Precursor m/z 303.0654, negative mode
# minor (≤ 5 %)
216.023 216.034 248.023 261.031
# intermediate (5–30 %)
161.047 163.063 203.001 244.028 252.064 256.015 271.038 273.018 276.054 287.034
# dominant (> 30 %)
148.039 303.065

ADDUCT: [M-H]-
CANDIDATE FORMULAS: C14H13ClN4O2 (-0.1 ppm), C6H15Cl2FN8O (-1.0 ppm), C8H18Cl2N4O4 (+7.1 ppm); 68 CHNOPSFCl formulas within 10 ppm
FORMULA: C14H13ClN4O2
FRAGMENTS: 287.034 C13H8ClN4O2-, 271.038 C13H8ClN4O-, 252.064 C13H8N4O2-
NEUTRAL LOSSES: CH4O (methanol) to 271.038
GROUPS: methoxy; benzene ring; pyrimidine; aryl chloride
NAME: N-[(5-chloro-2-methoxyphenyl)methyl]-3-methyl-[1,2]oxazolo[5,4-d]pyrimidin-4-amine
SMILES: COc1ccc(Cl)cc1CNc1ncnc2onc(C)c12
INSTRUMENT: Bruker timsTOF Pro 2
COLLISION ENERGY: 20 eV
CCS: 179.9
